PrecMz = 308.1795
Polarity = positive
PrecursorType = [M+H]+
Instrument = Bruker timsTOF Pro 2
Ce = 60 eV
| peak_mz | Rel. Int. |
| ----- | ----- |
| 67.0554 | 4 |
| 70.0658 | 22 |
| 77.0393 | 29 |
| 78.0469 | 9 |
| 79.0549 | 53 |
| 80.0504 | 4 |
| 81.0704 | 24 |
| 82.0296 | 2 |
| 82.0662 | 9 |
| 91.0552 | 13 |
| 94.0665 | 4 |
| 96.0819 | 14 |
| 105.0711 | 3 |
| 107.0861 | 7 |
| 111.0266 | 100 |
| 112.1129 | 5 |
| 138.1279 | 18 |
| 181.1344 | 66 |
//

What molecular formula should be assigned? C16H25N3OS
Name: 1-{9-methyl-9-azabicyclo[3.3.1]nonan-3-yl}-3-[(5-methylthiophen-2-yl)methyl]urea
What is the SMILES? Cc1ccc(CNC(=O)NC2CC3CCCC(C2)N3C)s1
